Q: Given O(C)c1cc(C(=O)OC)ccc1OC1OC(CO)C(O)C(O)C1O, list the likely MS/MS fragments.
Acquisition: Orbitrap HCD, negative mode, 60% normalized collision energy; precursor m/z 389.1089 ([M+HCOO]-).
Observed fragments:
above 30% of base peak | 44.9978 / 166.0270
5-30% | 151.0036
below 5% | 181.0505
